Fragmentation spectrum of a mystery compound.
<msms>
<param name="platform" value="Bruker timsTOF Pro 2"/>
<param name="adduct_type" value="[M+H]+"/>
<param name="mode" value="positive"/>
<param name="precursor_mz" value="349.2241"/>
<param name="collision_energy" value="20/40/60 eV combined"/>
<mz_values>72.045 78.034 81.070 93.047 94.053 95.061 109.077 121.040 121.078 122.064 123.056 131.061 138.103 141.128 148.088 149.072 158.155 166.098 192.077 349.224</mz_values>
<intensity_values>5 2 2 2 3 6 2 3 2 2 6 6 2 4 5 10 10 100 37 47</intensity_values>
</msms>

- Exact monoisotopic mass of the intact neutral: 348.2161
- What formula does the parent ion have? C18H29N4O3+
- Product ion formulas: 192.077 C9H10N3O2+, 166.098 C8H12N3O+, 149.072 C8H9N2O+
- Propose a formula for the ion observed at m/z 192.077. C9H10N3O2+
- Which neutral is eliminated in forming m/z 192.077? C9H19NO
- What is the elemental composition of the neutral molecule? C18H28N4O3
- Total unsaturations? 7
- Present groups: amide; urea; pyridine
- Deduced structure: CN(C)C(=O)c1ccnc(NC(=O)NCC(C)(C)C2CCOCC2)c1
- Library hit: N,N-dimethyl-2-({[2-methyl-2-(oxan-4-yl)propyl]carbamoyl}amino)pyridine-4-carboxamide
